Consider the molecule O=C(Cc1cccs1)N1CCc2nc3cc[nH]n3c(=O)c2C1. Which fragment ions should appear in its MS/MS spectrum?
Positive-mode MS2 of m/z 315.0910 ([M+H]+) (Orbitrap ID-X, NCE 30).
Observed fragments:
Minor: [97.0104 [C5H5S+], 189.0769 [C9H9N4O+], 125.0053 [C6H5OS+]]
Intermediate: [191.0926 [C9H11N4O+], 162.0660 [C8H8N3O+], 146.0711 [C8H8N3+], 315.0906 [C15H15N4O2S+], 142.0320 [C6H8NOS+]]
Dominant: [174.0661 [C9H8N3O+]]
